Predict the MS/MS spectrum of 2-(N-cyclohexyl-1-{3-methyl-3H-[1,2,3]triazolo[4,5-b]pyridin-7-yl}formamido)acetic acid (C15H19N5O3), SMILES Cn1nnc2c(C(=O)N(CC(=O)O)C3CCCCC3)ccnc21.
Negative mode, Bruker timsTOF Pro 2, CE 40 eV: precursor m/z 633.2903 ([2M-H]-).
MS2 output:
```text
#1 105.0457=0.10
#2 133.0557=0.15
#3 244.1561=1.00
#4 316.1398=0.47
```
Ion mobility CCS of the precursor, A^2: 247.6
